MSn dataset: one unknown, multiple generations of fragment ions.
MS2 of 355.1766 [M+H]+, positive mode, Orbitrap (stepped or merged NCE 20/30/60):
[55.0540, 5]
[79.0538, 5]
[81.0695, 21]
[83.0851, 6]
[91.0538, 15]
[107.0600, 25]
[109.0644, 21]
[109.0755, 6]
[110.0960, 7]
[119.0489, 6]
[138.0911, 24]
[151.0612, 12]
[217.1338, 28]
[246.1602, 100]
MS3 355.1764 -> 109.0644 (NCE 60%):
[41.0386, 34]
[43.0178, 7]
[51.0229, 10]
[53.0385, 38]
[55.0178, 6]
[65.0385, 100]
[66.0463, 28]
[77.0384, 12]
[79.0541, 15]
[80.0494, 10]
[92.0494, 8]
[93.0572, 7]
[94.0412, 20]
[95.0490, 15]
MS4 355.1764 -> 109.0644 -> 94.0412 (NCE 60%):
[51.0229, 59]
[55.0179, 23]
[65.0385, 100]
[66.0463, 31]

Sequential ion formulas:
C19H23N4O3+ -(C12H14N4O2)-> C7H9O+ -(CH3)-> C6H6O+
formula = C19H22N4O3
smiles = Cc1oncc1C(=O)Nc1ccc(NC(=O)C2CC23CCNCC3)cc1
